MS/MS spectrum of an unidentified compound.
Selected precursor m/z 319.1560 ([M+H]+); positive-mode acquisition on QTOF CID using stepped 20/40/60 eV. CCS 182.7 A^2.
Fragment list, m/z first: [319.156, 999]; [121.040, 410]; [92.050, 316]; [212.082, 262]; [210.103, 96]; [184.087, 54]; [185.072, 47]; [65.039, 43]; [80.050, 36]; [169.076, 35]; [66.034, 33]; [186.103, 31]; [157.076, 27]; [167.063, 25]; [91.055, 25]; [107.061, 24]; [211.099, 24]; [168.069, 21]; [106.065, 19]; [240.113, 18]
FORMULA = C19H18N4O
SMILES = Cc1ccc(NC(=O)c2ccc(NCc3ccccn3)nc2)cc1
